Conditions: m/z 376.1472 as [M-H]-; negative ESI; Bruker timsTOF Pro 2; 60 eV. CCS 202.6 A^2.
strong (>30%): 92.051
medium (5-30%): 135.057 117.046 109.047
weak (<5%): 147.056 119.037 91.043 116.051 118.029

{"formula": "C22H20FN3O2", "smiles": "O=C(Nc1ccccc1)Nc1ccc(C(=O)NCCc2ccccc2F)cc1"}
